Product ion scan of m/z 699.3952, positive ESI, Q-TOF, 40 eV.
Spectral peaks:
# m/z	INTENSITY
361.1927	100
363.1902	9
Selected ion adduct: [2M+Na]+. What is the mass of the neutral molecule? 338.2028. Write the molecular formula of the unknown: C18H30N2O2S. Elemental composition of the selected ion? C36H60N4NaO4S2+.
